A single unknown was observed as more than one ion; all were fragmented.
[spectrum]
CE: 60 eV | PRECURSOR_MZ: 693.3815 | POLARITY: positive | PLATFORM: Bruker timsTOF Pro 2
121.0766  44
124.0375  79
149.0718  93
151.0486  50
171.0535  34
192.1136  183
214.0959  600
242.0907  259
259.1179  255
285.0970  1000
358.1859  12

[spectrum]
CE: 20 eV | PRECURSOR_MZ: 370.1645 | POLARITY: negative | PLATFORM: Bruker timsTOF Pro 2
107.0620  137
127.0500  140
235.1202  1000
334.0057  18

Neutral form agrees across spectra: 335.1961 from 693.3815 as [2M+Na]+; 335.1951 from 370.1645 as [M+Cl]-.
Proposed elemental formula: C16H25N5O3
Note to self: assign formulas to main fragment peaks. from the [2M+Na]+ precursor, 285.0970 C12H14N4NaO3+; 242.0907 C11H13N3NaO2+; 214.0959 C10H13N3NaO+; 192.1136 C10H14N3O+; 149.0718 C8H9N2O+
Name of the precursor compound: 2-({2-[(tert-butylcarbamoyl)amino]-2-oxoethyl}(methyl)amino)-N-(6-methylpyridin-2-yl)acetamide
Resolved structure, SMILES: c1(NC(=O)CN(C)CC(=O)NC(=O)NC(C)(C)C)cccc(C)n1
